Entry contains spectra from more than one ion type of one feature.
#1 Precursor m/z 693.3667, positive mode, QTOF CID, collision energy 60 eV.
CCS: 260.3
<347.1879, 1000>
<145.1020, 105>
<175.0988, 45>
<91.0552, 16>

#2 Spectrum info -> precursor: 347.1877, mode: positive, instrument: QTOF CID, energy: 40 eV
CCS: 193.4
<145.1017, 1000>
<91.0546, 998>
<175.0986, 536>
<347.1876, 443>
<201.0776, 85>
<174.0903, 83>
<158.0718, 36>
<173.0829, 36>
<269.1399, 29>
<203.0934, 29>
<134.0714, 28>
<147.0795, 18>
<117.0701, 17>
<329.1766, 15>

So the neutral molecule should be 346.1797 from 693.3667 as [2M+H]+, 346.1804 from 347.1877 as [M+H]+.
{"formula": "C21H22N4O", "fragments": "from the [2M+H]+ precursor, 347.1879 C21H23N4O+, 175.0988 C9H11N4+, 145.1020 C11H13+", "smiles": "Cc1nc(-c2cccc(NC(=O)C3(c4ccccc4)CCCC3)c2)n[nH]1"}
